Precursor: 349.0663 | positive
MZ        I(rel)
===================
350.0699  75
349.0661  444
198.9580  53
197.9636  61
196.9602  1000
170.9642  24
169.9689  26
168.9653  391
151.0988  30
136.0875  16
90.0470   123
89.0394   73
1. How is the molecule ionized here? [M+H]+
2. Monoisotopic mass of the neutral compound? 348.0586
3. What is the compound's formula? C15H17BrN4O
4. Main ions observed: 196.9602 C8H6BrO+; 168.9653 C7H6Br+; 90.0470 C7H6+
5. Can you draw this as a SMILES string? Cc1ccc(C(=O)N2CCCCC2c2nc[nH]n2)cc1Br
6. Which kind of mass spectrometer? Bruker timsTOF Pro 2
7. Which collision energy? 20/40/60 eV combined
8. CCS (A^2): 173.0
